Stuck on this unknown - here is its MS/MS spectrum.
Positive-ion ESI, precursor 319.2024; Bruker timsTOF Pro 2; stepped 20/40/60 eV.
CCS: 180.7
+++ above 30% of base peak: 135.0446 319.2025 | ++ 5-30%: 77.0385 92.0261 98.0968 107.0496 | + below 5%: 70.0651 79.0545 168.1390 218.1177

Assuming [M+H]+, subtracting the adduct gives 319.2024 - 1.0073 = 318.1951 Da for the neutral.
Neutral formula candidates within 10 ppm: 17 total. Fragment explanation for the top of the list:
C11H26N8OS +0.3 ppm, 100%
C18H26N2O3 +2.5 ppm, 100%
C13H27ClN6O +5.1 ppm, 81%
C12H27N6O2P +5.7 ppm, 36%
C13H24F2N6O -8.9 ppm, 99%
Fragment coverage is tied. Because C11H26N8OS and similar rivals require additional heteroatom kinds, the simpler C18H26N2O3 is chosen (+2.5 ppm; RDBE 7).
Taking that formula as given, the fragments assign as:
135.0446 C8H7O2+, loss of C10H20N2O; methylenedioxybenzyl or methoxybenzoyl
107.0496 C7H7O+, loss of C11H20N2O2
98.0968 C6H12N+, loss of C12H15NO3
92.0261 C6H4O+, loss of C12H23N2O2
77.0385 C6H5+, loss of C12H22N2O3; phenyl
Substructures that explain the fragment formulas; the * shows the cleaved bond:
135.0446 *C(=O)c1ccc(OC)cc1
107.0496 *c1ccc(OC)cc1
98.0968 *CN1CCC(*)CC1
92.0261 *Oc1ccc(*)cc1
These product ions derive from COc1ccc(C(=O)NC2CCN(CC3CCOC3)CC2)cc1, molecular formula C18H26N2O3.
